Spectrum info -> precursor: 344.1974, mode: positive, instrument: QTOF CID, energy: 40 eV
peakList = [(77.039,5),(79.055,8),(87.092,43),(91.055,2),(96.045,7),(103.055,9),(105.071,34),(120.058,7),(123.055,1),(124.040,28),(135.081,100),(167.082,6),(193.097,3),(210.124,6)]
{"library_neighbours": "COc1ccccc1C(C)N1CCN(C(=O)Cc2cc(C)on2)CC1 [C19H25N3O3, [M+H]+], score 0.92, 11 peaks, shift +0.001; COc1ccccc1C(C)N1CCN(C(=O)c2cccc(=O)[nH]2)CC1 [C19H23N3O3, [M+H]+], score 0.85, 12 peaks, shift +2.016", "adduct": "[M+H]+", "formula": "C19H25N3O3", "fragments": "210.124 C10H16N3O2+, 135.081 C9H11O+, 124.040 C6H6NO2+, 105.071 C8H9+, 103.055 C8H7+, 96.045 C5H6NO+, 87.092 C4H11N2+, 79.055 C6H7+", "diagnostic_ions": "77.039 = phenyl", "groups": "amide; methoxy; tertiary amine; benzene ring; piperazine", "smiles": "COc1cccc(C(C)N2CCN(C(=O)Cc3cc(C)on3)CC2)c1", "name": "1-{4-[1-(3-methoxyphenyl)ethyl]piperazin-1-yl}-2-(5-methyl-1,2-oxazol-3-yl)ethan-1-one"}
